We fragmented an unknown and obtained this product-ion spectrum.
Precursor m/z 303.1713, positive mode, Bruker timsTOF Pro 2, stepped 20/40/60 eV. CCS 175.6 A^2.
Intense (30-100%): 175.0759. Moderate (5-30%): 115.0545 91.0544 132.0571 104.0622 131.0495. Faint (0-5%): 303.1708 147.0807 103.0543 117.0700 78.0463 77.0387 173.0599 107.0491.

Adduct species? [M+H]+
Determine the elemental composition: C17H22N2O3
Structure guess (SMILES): COc1ccc(C(=O)N2CC(C)C(C(N)=O)C2)cc1C1CC1
